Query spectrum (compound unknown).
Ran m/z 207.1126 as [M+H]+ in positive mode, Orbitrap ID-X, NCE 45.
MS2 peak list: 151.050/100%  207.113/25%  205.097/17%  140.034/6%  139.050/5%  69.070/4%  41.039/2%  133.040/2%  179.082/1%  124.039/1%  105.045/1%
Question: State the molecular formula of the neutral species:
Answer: C11H14N2O2
Question: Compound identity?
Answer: 2-(3-methylpyrrolidin-1-yl)pyridine-4-carboxylic acid
Question: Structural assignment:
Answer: CC1CCN(c2cc(C(=O)O)ccn2)C1
